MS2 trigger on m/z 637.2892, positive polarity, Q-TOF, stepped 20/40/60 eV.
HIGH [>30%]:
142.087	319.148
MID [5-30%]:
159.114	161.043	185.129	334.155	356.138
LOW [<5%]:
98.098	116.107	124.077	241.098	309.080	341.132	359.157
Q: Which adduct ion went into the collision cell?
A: [2M+H]+
Q: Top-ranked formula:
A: C17H22N2O2S
Q: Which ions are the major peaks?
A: 185.129 C9H17N2O2+, 161.043 C10H9S+, 159.114 C7H15N2O2+, 142.087 C7H12NO2+, 116.107 C6H14NO+
Q: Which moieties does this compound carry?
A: alcohol, urea, benzene ring, piperidine, thiophene
Q: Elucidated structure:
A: CC(NC(=O)N1CCC(CO)CC1)c1csc2ccccc12
